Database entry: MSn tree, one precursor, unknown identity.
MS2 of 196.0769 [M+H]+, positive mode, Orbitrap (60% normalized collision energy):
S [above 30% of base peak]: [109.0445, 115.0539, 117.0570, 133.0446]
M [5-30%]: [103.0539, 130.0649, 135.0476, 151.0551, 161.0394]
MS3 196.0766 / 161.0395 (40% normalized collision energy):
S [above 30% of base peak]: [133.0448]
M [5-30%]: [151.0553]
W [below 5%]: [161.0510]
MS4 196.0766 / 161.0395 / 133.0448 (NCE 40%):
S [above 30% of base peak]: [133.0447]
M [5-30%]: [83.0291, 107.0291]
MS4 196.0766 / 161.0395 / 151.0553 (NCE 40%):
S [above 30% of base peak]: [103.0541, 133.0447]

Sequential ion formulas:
C10H11FNO2+, minus H5NO gives C10H6FO+, minus CO gives C9H6F+
1. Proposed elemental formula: C10H10FNO2
2. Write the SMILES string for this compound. c1c(F)cc(C(=O)O)c2c1CCNC2
